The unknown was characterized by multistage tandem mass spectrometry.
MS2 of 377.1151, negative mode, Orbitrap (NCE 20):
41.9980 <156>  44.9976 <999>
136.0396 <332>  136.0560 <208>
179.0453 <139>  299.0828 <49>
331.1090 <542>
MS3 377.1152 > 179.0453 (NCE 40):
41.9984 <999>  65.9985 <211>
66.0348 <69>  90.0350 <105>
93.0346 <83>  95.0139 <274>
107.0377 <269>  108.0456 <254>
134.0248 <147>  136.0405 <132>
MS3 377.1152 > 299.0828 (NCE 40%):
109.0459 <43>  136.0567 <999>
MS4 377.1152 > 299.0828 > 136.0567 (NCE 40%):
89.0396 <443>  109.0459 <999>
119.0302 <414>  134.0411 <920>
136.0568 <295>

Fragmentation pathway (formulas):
C18H18FN2O6- -(C10H11FO3)-> C8H7N2O3-
C18H18FN2O6- -(C2H6O3)-> C16H12FN2O3- -(C8H5NO3)-> C8H7FN-
adduct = [M+HCOO]-
formula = C17H17FN2O4
smiles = COC(CNC(=O)Nc1ccc2c(c1)OCO2)c1cccc(F)c1
